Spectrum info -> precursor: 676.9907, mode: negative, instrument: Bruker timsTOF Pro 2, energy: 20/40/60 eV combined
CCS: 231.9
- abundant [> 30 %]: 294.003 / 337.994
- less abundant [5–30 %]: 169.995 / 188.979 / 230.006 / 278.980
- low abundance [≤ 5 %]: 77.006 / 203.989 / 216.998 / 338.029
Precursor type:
[2M-H]-
Elemental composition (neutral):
C11H14ClNO5S2
Annotation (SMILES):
Cc1c(C(=O)O)cc(Cl)cc1S(=O)(=O)NCC[S+](C)[O-]
Name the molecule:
5-chloro-3-[(2-methanesulfinylethyl)sulfamoyl]-2-methylbenzoic acid
